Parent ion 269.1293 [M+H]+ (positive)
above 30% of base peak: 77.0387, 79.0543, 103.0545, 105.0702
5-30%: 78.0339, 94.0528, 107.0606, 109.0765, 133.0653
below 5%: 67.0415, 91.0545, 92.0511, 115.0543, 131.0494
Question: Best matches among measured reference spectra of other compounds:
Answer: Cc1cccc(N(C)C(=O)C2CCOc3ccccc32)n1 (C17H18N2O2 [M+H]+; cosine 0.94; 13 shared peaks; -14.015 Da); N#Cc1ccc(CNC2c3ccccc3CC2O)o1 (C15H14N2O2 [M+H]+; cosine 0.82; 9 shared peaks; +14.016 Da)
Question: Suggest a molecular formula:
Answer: C16H16N2O2
Question: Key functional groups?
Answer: amide; benzene ring; pyridine
Question: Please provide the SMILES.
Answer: CN(C(=O)C1CCOc2ccccc21)c1ccccn1
Question: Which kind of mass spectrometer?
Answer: Bruker timsTOF Pro 2
Question: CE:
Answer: 60 eV
Question: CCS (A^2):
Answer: 159.3
